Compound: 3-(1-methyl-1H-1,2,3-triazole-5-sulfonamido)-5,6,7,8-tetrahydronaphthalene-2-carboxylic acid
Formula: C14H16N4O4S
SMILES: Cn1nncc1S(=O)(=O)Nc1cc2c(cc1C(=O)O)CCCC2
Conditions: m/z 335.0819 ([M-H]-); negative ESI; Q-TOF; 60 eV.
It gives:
118.066 : 15; 144.082 : 27; 146.098 : 100; 147.015 : 5; 175.047 : 2
